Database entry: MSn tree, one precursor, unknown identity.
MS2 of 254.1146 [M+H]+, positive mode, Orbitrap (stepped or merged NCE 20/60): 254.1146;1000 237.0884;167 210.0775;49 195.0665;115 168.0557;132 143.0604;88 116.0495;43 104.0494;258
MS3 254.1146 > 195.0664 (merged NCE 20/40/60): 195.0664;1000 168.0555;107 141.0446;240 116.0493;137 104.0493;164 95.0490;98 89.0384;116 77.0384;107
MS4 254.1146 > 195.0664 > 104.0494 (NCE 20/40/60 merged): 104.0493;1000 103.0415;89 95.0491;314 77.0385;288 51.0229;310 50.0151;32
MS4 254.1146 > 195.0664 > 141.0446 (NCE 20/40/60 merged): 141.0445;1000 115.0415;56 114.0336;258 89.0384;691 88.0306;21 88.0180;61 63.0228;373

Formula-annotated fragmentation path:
C12H12N7+ -(CH5N3)-> C11H7N4+ -(C2H2N2)-> C9H5N2+
1. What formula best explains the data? C12H11N7
2. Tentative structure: Nc1nc(N)c2nc(-c3ccccc3)c(N)nc2n1
3. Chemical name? triamterene
